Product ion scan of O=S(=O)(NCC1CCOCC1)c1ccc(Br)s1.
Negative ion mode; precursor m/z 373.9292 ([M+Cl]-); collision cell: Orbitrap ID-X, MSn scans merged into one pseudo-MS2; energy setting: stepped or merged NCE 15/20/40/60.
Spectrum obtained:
mass/charge	abundance	Annotation
61.988	100
78.918	8	Br-
80.980	16	C4HS-
94.983	5
258.026	12	C10H12NO3S2-
337.952	30	C10H13BrNO3S2-
